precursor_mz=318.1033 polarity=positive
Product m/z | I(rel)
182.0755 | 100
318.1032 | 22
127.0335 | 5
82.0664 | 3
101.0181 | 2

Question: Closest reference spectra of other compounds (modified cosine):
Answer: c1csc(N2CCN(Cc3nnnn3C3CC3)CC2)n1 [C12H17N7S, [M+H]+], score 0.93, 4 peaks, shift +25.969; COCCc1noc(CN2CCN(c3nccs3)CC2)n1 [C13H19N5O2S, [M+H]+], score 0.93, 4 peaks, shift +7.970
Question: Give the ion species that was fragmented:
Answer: [M+H]+
Question: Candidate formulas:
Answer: C13H20ClN3O2S (-1.4 ppm), C14H12F5N3 (+2.8 ppm), C15H21Cl2NO2 (+3.4 ppm), C14H15N5O2S (+4.3 ppm), C9H20ClN3O7 (-9.3 ppm); 57 CHNOPSFCl formulas within 10 ppm
Question: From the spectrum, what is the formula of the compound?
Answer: C14H15N5O2S
Question: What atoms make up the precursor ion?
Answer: C14H16N5O2S+
Question: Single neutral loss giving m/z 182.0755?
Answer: C6H4N2O2
Question: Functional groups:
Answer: tertiary amine; piperazine; furan; thiazole
Question: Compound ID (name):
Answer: 1-{[3-(furan-3-yl)-1,2,4-oxadiazol-5-yl]methyl}-4-(1,3-thiazol-2-yl)piperazine
Question: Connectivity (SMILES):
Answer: c1(-c2ccoc2)noc(CN2CCN(c3nccs3)CC2)n1
Question: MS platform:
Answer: Bruker timsTOF Pro 2
Question: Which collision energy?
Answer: 20 eV
Question: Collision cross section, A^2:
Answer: 175.5
